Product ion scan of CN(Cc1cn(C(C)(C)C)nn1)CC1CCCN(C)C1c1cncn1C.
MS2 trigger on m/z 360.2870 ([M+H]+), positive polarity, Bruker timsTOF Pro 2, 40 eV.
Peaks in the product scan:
82.065 10 C5H8N+
95.073 20 C6H9N+
97.076 27 C5H9N2+
108.081 16 C7H10N+
110.097 93 C7H12N+
125.083 100 C5H9N4+
138.103 16 C7H12N3+
181.146 70 C9H17N4+
CCS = 190.1
